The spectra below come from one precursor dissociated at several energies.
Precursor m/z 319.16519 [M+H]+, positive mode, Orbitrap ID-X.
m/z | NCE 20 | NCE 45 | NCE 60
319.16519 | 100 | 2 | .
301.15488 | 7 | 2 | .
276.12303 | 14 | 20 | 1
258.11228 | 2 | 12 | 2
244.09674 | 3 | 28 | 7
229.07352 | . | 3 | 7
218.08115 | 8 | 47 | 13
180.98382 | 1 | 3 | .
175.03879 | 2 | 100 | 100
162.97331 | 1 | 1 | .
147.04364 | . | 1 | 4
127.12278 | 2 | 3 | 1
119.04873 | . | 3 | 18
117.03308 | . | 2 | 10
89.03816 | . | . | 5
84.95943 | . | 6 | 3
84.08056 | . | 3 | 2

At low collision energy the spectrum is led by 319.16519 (C17H23N2O4+); at high energy, 175.03879 (C10H7O3+) takes over.
FRAGMENTS: 276.12303 C15H18NO4+; 258.11228 C15H16NO3+; 244.09674 C14H14NO3+; 218.08115 C12H12NO3+; 175.03879 C10H7O3+; 119.04873 C8H7O+; 117.03308 C8H5O+
FORMULA: C17H22N2O4
SMILES: COc1cccc2cc(C(=O)N3CCN(CC(C)O)CC3)oc12
